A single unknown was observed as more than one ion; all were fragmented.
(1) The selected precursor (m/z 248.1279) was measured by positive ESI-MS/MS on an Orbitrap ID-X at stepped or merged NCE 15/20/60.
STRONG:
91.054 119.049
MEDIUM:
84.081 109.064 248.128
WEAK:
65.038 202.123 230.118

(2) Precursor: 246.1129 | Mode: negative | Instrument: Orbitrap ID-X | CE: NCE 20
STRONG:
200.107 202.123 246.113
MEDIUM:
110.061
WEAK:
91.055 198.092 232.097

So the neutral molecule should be 247.1206 from 248.1279 as [M+H]+, 247.1202 from 246.1129 as [M-H]-.
Anyone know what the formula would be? C14H17NO3
For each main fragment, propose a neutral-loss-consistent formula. from the [M+H]+ precursor, 202.123 C13H16NO+, 119.049 C8H7O+, 91.054 C7H7+, 84.081 C5H10N+, 65.038 C5H5+
SMILES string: C1(C(=O)O)CCCCN1C(=O)c1ccc(C)cc1
What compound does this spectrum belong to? 1-(4-METHYLBENZOYL)PIPERIDINE-2-CARBOXYLIC ACID
